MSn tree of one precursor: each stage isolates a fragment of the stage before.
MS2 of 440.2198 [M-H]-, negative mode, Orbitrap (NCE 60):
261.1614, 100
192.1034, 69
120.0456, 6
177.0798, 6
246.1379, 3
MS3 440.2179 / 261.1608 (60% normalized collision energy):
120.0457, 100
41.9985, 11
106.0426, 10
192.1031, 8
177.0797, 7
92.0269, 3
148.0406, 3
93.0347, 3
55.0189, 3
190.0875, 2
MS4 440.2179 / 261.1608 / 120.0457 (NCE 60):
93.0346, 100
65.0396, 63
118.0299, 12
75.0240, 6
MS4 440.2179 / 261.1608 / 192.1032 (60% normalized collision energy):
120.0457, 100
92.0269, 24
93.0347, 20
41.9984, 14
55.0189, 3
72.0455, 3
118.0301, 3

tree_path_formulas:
C24H30N3O5-, minus C9H9NO3 gives C15H21N2O2-, minus C8H15NO gives C7H6NO-
C24H30N3O5-, minus C9H9NO3 gives C15H21N2O2-, minus C4H7N gives C11H14NO2-
1. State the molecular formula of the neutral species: C24H31N3O5
2. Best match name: N1-(3,5-DIMETHOXYPHENYL)-N3-[(3-METHOXYPHENYL)METHYL]-3-METHYLPIPERIDINE-1,3-DICARBOXAMIDE
3. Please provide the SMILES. COc1cccc(CNC(=O)C2(C)CCCN(C(=O)Nc3cc(OC)cc(OC)c3)C2)c1
